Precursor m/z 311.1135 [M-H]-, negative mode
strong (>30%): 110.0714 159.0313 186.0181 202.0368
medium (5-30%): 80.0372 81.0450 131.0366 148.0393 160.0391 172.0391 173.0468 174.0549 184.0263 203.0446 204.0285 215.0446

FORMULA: C16H16N4O3
SMILES: COc1ccc2c(=O)c(C(=O)NCCc3cnc[nH]3)c[nH]c2c1
INSTRUMENT: Orbitrap ID-X
COLLISION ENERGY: 60% (normalized)
